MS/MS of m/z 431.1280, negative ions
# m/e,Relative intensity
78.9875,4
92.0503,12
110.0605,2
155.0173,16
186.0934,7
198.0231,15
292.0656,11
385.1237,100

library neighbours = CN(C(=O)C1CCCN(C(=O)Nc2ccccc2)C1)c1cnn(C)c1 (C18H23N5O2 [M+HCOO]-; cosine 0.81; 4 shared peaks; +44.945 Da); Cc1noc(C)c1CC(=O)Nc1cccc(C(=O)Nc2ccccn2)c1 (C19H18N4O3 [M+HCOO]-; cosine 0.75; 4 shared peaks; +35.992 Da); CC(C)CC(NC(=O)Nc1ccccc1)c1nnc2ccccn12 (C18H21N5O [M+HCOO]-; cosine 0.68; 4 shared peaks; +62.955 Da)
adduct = [M+HCOO]-
neutral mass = 386.1300
candidate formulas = C20H22N2O4S (-0.6 ppm), C9H22ClF3N6O5 (+1.5 ppm), C17H23FN2O5S (-3.6 ppm), C20H25ClF2OS (+4.0 ppm), C16H23F4O4P (+7.2 ppm); 139 CHNOPSFCl formulas within 10 ppm
formula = C20H22N2O4S
neutral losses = CH2O2 (formic acid from the adduct) to 385.1237
smiles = CS(=O)(=O)c1ccc(C(=O)N2CCCC(C(=O)Nc3ccccc3)C2)cc1
name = 1-(4-methanesulfonylbenzoyl)-N-phenylpiperidine-3-carboxamide
instrument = Bruker timsTOF Pro 2
collision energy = 20/40/60 eV combined
ccs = 280.1
